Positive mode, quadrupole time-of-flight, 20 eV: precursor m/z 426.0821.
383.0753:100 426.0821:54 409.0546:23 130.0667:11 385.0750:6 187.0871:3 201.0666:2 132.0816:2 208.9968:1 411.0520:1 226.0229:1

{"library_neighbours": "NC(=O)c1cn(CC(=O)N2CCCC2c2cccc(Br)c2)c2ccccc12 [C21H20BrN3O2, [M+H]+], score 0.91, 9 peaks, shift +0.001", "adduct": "[M+H]+", "neutral_mass": "425.0739", "formula": "C21H20BrN3O2", "fragments": "409.0546 C21H18BrN2O2+, 383.0753 C20H20BrN2O+, 130.0667 C9H8N+", "neutral_losses": "H3N (ammonia) to 409.0546; CHNO (isocyanic acid) to 383.0753", "smiles": "NC(=O)c1cn(CC(=O)N2CCCC2c2ccccc2Br)c2ccccc12", "name": "1-{2-[2-(2-bromophenyl)pyrrolidin-1-yl]-2-oxoethyl}-1H-indole-3-carboxamide"}
